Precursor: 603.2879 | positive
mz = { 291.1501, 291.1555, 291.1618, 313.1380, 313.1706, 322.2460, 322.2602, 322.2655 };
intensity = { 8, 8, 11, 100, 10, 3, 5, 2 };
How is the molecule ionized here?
[2M+Na]+
Based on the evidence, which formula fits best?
C13H18N6O2
What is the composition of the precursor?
C26H36N12NaO4+
Which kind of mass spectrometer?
Bruker timsTOF Pro 2
Which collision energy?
20 eV
CCS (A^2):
251.8
